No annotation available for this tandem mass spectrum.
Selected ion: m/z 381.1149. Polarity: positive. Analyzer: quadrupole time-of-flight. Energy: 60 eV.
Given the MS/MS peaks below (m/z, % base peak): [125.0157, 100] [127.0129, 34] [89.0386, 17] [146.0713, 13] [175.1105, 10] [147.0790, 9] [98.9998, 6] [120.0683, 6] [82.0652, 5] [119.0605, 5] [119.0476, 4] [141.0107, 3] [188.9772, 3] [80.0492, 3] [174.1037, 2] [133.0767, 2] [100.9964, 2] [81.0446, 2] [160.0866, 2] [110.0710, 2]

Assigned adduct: [M+H]+. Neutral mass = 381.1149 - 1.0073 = 380.1076 Da.
Mass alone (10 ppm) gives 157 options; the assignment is C17H21ClN4O2S, error +0.7 ppm, RDBE 9.
What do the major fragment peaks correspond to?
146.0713 C8H8N3+, loss of C9H14ClNO2S
125.0157 C7H6Cl+, loss of C10H16N4O2S; chlorobenzyl
120.0683 C7H8N2+, loss of C10H14ClN2O2S
89.0386 C7H5+, loss of C10H17ClN4O2S
82.0652 C5H8N+, loss of C12H14ClN3O2S
The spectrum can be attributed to 1-(2-chloro-6-methylbenzenesulfonyl)-4-{1H,4H,5H,6H-pyrrolo[3,4-c]pyrazol-1-yl}piperidine, C17H21ClN4O2S, Cc1cccc(Cl)c1S(=O)(=O)N1CCC(n2ncc3c2CNC3)CC1.
